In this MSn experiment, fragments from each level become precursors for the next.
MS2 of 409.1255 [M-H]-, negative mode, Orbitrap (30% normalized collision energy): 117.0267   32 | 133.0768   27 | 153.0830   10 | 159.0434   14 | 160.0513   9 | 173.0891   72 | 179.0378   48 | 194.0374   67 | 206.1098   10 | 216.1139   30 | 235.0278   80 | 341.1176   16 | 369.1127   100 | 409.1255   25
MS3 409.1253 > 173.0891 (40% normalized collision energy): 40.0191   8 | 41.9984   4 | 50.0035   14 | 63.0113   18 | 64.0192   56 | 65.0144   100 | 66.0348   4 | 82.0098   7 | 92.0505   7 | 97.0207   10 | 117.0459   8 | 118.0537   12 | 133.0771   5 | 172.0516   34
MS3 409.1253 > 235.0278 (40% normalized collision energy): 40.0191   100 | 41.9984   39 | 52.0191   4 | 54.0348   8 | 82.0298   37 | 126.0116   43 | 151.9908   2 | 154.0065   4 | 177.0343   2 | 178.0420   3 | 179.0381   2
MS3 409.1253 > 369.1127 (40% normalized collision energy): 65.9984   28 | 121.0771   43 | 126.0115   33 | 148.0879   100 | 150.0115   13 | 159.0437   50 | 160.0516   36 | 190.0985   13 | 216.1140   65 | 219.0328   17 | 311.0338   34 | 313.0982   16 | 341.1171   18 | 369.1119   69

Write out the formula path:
C19H20ClF2N4O2- -(C11H9ClN2O2)-> C8H11F2N2-
C19H20ClF2N4O2- -(C8H12F2N2)-> C11H8ClN2O2-
C19H20ClF2N4O2- -(F2H2)-> C19H18ClN4O2-
{"formula": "C19H21ClF2N4O2", "smiles": "CC(C)Cn1ncc(C(=O)NC2CCN(c3ccc(Cl)cc3)C2=O)c1C(F)F"}
